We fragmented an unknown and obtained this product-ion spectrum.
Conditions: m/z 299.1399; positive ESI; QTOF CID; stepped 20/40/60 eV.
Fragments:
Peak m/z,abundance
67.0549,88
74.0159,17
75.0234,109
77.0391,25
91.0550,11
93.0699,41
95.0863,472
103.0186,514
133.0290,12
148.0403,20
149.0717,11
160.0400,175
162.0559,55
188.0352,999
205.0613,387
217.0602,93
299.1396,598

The [M+H-H2O]+ assignment implies a neutral mass of 299.1399 + 17.0033 = 316.1432 Da.
Accurate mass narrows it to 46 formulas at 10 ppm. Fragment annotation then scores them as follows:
C17H20N2O4 +2.8 ppm, 100%
C12H21ClN6O2 +5.5 ppm, 100%
C11H21N6O3P +6.1 ppm, 100%
Candidate C17H20N2O4 preferred (+2.8 ppm, RDBE 9); candidates such as C12H21ClN6O2 achieve the same coverage only with more heteroatom kinds.
Assign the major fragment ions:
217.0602 C11H9N2O3+, loss of C6H10
205.0613 C10H9N2O3+, loss of C7H10
188.0352 C10H6NO3+, loss of C7H13N
160.0400 C9H6NO2+, loss of C8H13NO
103.0186 C7H3O+, loss of C10H16N2O2
95.0863 C7H11+, loss of C10H8N2O3
75.0234 C6H3+, loss of C11H16N2O3
For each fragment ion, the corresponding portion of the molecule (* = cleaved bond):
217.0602 *CNC(=O)c1ccc2c(c1)C(=O)N(C)C2=O
205.0613 *NC(=O)c1ccc2c(c1)C(=O)N(C)C2=O
188.0352 *C(=O)c1ccc2c(c1)C(=O)N(C)C2=O
160.0400 *c1ccc2c(c1)C(=O)N(C)C2=O
Confirmed: CN1C(=O)c2ccc(C(=O)NCC3CCCCC3O)cc2C1=O (C17H20N2O4).
